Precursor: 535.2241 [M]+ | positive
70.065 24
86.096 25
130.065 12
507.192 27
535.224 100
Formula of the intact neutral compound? C33H31N2O5+. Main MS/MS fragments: 507.192 C31H27N2O5+, 130.065 C9H8N+, 86.096 C5H12N+, 70.065 C4H8N+. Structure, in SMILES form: O=C(O)c1ccc(C(=O)O)c(C2=c3cc4c5c(c3Oc3c2cc2c6c3CCCN6CCC2)CCC[N+]=5CCC4)c1. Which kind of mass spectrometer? Orbitrap ID-X. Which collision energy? stepped or merged NCE 20/60/75.
